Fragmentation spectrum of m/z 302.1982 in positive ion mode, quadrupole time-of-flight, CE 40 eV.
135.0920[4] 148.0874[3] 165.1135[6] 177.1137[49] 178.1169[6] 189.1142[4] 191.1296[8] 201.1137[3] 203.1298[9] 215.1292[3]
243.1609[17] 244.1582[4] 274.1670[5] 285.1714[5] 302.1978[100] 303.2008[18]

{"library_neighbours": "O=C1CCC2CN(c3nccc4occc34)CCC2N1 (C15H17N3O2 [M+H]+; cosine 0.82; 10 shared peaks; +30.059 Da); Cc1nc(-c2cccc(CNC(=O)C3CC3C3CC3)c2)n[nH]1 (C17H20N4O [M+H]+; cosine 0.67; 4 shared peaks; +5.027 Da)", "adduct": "[M+H]+", "candidate_formulas": "C16H23N5O (+2.2 ppm), C15H28ClN3O (-3.9 ppm), C11H23F4N5 (+6.5 ppm), C15H27NO5 (+6.6 ppm), C13H27N5OS (-9.0 ppm); 10 CHNOPSFCl formulas within 10 ppm", "formula": "C16H23N5O", "fragments": "285.1714 C16H21N4O+, 274.1670 C14H20N5O+, 243.1609 C14H19N4+, 203.1298 C11H15N4+, 191.1296 C10H15N4+, 177.1137 C9H13N4+, 165.1135 C8H13N4+, 135.0920 C8H11N2+", "smiles": "Nc1nc2c(c(N3CCC4NC(=O)CCC4C3)n1)CCCC2"}
